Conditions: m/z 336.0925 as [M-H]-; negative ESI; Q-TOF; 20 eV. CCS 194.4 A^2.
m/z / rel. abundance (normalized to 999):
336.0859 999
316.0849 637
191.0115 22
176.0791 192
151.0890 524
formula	C16H17ClFN3O2
smiles	O=C(NCc1c(F)cccc1Cl)C1CCCOC1c1ncc[nH]1
